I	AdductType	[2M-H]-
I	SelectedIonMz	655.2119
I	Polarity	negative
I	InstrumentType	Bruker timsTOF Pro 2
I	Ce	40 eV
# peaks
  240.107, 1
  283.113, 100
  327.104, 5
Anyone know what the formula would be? C14H20N2O5S. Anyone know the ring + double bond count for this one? 6. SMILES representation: CCNS(=O)(=O)c1ccc(CNC(=O)C(C)(C)C(=O)O)cc1.
